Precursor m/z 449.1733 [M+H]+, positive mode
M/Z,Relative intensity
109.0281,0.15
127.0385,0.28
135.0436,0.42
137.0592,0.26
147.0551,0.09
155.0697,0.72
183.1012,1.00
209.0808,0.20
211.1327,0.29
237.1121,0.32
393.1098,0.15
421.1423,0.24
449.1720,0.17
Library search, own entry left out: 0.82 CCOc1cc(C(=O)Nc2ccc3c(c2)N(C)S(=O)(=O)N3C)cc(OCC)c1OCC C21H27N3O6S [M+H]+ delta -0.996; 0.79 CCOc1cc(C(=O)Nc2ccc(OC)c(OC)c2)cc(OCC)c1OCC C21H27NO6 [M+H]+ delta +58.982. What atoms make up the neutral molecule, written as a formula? C22H28N2O6S. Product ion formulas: 421.1423 C20H25N2O6S+, 393.1098 C18H21N2O6S+, 237.1121 C13H17O4+, 211.1327 C12H19O3+, 209.0808 C11H13O4+, 183.1012 C10H15O3+, 147.0551 C8H7N2O+. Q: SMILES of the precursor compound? CCOc1cc(C(=O)Nc2ccc(N3CCCS3(=O)=O)cc2)cc(OCC)c1OCC. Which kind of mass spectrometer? Orbitrap ID-X. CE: 30% (normalized).
